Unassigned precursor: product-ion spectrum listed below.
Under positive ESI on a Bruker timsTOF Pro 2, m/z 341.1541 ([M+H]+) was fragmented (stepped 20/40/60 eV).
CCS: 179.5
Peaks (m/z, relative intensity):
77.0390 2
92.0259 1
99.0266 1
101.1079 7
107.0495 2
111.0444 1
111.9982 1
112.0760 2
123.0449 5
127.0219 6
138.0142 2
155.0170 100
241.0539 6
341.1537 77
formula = C16H24N2O4S
smiles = COc1ccc(S(=O)(=O)CC(C)C(=O)N2CCNC(C)C2)cc1
